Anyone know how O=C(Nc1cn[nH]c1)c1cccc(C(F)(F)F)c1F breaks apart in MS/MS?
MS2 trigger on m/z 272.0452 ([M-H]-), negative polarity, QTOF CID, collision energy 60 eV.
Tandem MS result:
# Mass, abundance (%), assignment
73.008, 13, C6H-
92.996, 34, 
108.020, 19, C4H2N3O-
116.996, 23, 
123.005, 10, C7HF2-
143.011, 100, C7H2F3-
163.019, 5, C7H3F4-
